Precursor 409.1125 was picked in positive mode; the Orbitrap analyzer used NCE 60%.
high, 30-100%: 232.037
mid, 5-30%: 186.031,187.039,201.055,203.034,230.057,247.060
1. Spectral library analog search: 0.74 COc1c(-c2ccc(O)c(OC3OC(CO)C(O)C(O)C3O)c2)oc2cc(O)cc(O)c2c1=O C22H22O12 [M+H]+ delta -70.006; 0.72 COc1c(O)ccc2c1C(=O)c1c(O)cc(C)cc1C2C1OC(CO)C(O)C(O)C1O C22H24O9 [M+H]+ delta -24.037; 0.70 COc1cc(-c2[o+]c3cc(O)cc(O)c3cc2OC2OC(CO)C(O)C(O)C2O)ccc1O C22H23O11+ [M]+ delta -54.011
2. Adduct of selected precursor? [M+H]+
3. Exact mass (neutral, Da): 408.1056
4. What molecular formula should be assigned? C19H20O10
5. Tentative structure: COc1c2ccoc2cc2oc(COC3OC(CO)C(O)C(O)C3O)cc(=O)c12
6. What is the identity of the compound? Khelloside
7. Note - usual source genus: Ammi
